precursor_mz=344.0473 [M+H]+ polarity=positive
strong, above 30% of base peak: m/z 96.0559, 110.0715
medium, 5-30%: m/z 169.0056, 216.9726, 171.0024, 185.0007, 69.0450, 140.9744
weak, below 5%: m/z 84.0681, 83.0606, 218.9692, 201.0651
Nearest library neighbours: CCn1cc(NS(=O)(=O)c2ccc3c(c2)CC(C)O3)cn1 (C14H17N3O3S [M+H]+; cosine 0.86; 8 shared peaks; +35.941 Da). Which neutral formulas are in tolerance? C13H14ClN3O4S (+1.9 ppm), C12H16Cl2FNO5 (+3.1 ppm), C19H9N3O2S (-4.4 ppm), C8H15Cl2N7O2S (+4.4 ppm); 115 CHNOPSFCl formulas within 10 ppm. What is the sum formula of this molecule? C13H14ClN3O4S. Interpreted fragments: 216.9726 C8H6ClO3S+; 169.0056 C8H6ClO2+; 110.0715 C5H8N3+; 96.0559 C4H6N3+; 69.0450 C3H5N2+. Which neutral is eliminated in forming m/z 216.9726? C5H9N3O. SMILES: CCn1cc(NS(=O)(=O)c2cc3c(cc2Cl)OCCO3)cn1. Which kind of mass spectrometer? Bruker timsTOF Pro 2. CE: 40 eV. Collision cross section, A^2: 178.1.
